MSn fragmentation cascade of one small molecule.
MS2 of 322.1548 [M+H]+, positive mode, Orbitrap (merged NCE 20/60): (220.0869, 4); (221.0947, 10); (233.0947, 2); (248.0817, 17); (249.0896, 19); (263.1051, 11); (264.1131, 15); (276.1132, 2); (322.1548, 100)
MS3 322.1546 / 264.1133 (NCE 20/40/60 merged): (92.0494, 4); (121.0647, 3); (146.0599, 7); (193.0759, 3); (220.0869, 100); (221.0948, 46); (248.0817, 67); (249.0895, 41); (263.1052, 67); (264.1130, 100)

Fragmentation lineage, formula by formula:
C19H20N3O2+, minus C3H6O gives C16H14N3O+
What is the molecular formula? C19H19N3O2
Elucidated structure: COc1ccc(-c2cn3c4ccccc4nc3n2CCCO)cc1
